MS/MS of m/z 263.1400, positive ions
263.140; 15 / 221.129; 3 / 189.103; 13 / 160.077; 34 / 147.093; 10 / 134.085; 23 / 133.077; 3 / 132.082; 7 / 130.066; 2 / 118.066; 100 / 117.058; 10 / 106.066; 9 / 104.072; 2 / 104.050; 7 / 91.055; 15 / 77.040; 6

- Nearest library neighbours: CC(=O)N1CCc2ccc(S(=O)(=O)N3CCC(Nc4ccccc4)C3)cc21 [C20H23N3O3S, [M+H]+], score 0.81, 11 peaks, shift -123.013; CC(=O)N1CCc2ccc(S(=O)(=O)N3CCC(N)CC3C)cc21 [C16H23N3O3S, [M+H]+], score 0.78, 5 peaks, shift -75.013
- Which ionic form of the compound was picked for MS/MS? [M+H]+
- Possible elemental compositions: C13H23ClO3 (-3.2 ppm), C14H18N2O3 (+3.7 ppm), C12H20F2N2S (+4.6 ppm), C12H15FN6 (-5.7 ppm), C8H19N6O2P (+7.7 ppm); 13 CHNOPSFCl formulas within 10 ppm
- Anyone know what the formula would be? C14H18N2O3
- Main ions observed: 160.077 C10H10NO+; 134.085 C8H10N2+; 118.066 C8H8N+
- Indicative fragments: 77.040 = phenyl
- Identify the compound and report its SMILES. CCOC(=O)CNC1CC(=O)N(c2ccccc2)C1
- Instrument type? Bruker timsTOF Pro 2
- CE: 20/40/60 eV combined
- Collision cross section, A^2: 223.4
